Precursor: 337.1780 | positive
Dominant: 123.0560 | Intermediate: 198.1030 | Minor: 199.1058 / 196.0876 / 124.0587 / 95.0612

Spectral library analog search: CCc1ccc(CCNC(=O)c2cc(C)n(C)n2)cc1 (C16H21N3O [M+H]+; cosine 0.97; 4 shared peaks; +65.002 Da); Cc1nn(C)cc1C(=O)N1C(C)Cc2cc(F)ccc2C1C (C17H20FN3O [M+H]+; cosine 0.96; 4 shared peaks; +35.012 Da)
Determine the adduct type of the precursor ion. [M+H]+
What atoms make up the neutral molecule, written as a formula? C18H20N6O
Which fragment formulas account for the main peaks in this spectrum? 198.1030 C12H12N3+; 123.0560 C6H7N2O+
Candidate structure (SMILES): Cc1cc(C(=O)N2CCCC2c2nc(-c3ccccc3)n[nH]2)nn1C
Instrument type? Bruker timsTOF Pro 2
Which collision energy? 40 eV
Collision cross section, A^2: 185.1
